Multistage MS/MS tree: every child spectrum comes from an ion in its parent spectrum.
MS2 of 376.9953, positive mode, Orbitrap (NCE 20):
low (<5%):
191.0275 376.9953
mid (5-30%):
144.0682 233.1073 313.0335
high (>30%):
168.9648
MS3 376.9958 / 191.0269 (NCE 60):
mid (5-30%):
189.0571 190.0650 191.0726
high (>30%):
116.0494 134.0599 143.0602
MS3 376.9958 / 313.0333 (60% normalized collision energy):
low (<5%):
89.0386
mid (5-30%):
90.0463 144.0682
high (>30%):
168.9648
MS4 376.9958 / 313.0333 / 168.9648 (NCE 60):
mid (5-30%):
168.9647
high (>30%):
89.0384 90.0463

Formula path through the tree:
C16H14BrN2O2S+, minus C7H7BrO gives C9H7N2OS+
adduct	[M+H]+
formula	C16H13BrN2O2S
smiles	O=S(=O)(Cc1ccc(Br)cc1)Nc1cccc2cccnc12
name	(4-bromophenyl)-N-(8-quinolinyl)methanesulfonamide
